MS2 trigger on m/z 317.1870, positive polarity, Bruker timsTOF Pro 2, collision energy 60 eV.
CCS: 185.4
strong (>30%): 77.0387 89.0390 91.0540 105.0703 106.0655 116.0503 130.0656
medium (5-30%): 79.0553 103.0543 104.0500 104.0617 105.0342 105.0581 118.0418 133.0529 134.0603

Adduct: [M+H]+
Neutral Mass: 316.1787
Formula: C18H24N2O3
Precursor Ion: C18H25N2O3+
Rdbe: 8
Smiles: CC(C)(C)C(=O)NCc1ccc(C(=O)N2C3COCC2C3)cc1
Name: 2,2-dimethyl-N-[(4-{3-oxa-6-azabicyclo[3.1.1]heptane-6-carbonyl}phenyl)methyl]propanamide
